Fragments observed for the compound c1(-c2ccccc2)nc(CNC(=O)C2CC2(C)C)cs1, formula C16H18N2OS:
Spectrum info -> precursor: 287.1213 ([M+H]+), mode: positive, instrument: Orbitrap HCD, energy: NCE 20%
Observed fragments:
Big peaks: 97.0648 [C6H9O+], 174.0373 [C10H8NS+], 191.0638 [C10H11N2S+], 287.1214 [C16H19N2OS+] | Mid-size peaks: 231.0913 | Small peaks: 69.0697 [C5H9+]
